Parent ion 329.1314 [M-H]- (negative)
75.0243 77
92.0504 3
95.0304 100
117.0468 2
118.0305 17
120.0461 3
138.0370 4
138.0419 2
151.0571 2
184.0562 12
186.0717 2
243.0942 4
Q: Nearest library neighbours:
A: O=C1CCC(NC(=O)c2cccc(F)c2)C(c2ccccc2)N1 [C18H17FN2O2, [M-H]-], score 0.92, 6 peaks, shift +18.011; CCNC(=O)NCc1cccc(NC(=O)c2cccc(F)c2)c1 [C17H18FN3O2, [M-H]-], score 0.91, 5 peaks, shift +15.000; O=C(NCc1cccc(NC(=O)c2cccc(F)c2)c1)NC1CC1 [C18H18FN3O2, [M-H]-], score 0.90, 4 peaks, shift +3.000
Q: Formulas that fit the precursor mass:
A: C18H19FN2O3 (+2.1 ppm), C10H18N8O5 (-4.1 ppm), C14H25ClF2O4 (-6.9 ppm), C16H18F4N2O (+9.5 ppm); 58 CHNOPSFCl formulas within 10 ppm
Q: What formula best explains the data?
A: C18H19FN2O3
Q: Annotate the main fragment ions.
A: 243.0942 C14H12FN2O-; 184.0562 C12H7FN-; 138.0370 C7H5FNO-; 95.0304 C6H4F-; 75.0243 C6H3-
Q: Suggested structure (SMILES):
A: CC(C)(O)C(=O)NCc1cccc(NC(=O)c2cccc(F)c2)c1
Q: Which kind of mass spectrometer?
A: Bruker timsTOF Pro 2
Q: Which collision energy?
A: 60 eV
Q: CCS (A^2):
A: 177.1
